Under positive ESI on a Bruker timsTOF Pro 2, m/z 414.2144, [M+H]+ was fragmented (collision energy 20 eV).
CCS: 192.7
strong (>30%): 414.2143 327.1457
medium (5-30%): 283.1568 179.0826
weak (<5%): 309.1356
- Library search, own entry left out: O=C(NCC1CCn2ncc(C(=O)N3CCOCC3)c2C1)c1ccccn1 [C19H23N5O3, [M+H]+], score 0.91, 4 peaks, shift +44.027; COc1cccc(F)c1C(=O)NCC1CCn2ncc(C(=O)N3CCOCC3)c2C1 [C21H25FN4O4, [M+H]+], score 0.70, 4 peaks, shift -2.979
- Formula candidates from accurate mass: C21H27N5O4 (+2.0 ppm), C18H37ClNO5P (-6.4 ppm), C18H29ClFN7O (-8.4 ppm); 83 CHNOPSFCl formulas within 10 ppm
- What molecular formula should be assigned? C21H27N5O4
- Degree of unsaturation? 11
- Proposed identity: 3-ethoxy-N-{[3-(morpholine-4-carbonyl)-4H,5H,6H,7H-pyrazolo[1,5-a]pyridin-5-yl]methyl}pyridine-2-carboxamide
- SMILES: CCOc1cccnc1C(=O)NCC1CCn2ncc(C(=O)N3CCOCC3)c2C1
